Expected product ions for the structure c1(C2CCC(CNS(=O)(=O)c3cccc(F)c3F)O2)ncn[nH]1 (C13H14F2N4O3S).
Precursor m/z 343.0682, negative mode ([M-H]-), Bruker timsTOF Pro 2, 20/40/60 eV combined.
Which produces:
TALL, > 30 %: 191.9938 [C6H4F2NO2S-], 343.0680 [C13H13F2N4O3S-]. MEDIUM, 5–30 %: 77.9647 [NO2S-], 95.0295 [C6H4F-], 108.0560 [C5H6N3-], 113.0203 [C6H3F2-], 128.0316, 158.9918 [C6H4FO2S-], 171.9869 [C6H3FNO2S-], 176.9826 [C6H3F2O2S-], 234.0044 [C8H6F2NO3S-], 323.0619 [C13H12FN4O3S-], 325.0565 [C13H11F2N4O2S-]. SHORT, ≤ 5 %: 93.0138 [C6H2F-], 174.9866, 189.9983.
CCS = 169.3
